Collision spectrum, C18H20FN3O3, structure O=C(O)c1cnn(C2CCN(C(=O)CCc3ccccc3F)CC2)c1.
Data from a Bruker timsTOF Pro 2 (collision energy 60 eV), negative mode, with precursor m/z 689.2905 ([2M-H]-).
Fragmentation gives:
67.0294 5 C3H3N2-
95.0290 13 C6H4F-
121.0455 21 C8H6F-
129.0356 3
130.0415 4
146.0609 8 C9H8NO-
149.0405 100 C9H6FO-
150.1035 14 C8H12N3-
280.1461 9
Ion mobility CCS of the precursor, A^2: 258.7
